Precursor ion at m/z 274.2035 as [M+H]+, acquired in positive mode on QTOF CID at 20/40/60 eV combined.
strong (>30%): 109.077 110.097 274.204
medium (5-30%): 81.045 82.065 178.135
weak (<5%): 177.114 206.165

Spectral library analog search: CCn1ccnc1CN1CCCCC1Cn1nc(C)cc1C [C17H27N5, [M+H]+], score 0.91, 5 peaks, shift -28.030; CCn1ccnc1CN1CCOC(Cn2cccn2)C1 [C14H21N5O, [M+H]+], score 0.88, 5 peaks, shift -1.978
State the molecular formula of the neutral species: C15H23N5
Formula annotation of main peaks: 206.165 C12H20N3+, 178.135 C10H16N3+, 110.097 C7H12N+, 109.077 C6H9N2+, 82.065 C5H8N+, 81.045 C4H5N2+
2D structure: c1cnc(CN2CCCCC2Cn2cccn2)n1CC
